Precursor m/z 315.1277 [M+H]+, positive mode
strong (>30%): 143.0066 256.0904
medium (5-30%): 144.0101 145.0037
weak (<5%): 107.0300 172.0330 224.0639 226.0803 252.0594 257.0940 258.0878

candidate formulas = C8H20ClFN8S (0.0 ppm), C15H20ClFN2O2 (+2.2 ppm), C18H19ClN2O (+5.8 ppm); 44 CHNOPSFCl formulas within 10 ppm
formula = C15H20ClFN2O2
groups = amide; methoxy; tertiary amine; benzene ring; pyrrolidine; aryl fluoride; aryl chloride
smiles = c1(Cl)cccc(CN2CCCC2(COC)C(=O)NC)c1F
instrument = Bruker timsTOF Pro 2
collision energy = 40 eV
ccs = 169.5
